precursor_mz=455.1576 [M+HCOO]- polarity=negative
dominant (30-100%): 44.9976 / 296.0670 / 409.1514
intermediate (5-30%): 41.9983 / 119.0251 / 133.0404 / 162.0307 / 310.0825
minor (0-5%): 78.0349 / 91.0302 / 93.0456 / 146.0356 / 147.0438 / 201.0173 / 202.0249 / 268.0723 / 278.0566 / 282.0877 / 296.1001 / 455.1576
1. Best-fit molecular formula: C21H22N4O5
2. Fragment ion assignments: 409.1514 C21H21N4O5-, 310.0825 C16H12N3O4-, 296.0670 C15H10N3O4-, 268.0723 C14H10N3O3-, 202.0249 C9H4N3O3-, 162.0307 C7H4N3O2-, 44.9976 CHO2-, 41.9983 CNO-
3. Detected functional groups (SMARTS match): amide; benzene ring; pyridine; pyrimidine
4. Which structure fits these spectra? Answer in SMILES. CC(C)(C)NC(=O)Cn1c(=O)n(Cc2ccc3c(c2)OCO3)c(=O)c2ncccc21
5. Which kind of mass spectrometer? Orbitrap ID-X, MSn scans merged into one pseudo-MS2
6. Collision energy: stepped or merged NCE 15/20/40/60
